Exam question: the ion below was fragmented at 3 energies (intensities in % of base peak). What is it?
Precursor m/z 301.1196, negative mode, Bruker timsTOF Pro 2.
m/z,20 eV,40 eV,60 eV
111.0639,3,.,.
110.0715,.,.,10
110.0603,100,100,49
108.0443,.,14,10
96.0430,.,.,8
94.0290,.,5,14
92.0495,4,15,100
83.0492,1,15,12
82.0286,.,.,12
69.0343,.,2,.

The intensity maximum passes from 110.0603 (C6H8NO-) at low energy to 92.0495 (C6H6N-) at high energy.
adduct	[M-H]-
fragments	110.0603 C6H8NO-; 108.0443 C6H6NO-; 94.0290 C5H4NO-; 92.0495 C6H6N-; 82.0286 C4H4NO-
formula	C16H18N2O4
smiles	Cc1nc(CN2CCOc3ccccc3C2C(=O)O)oc1C
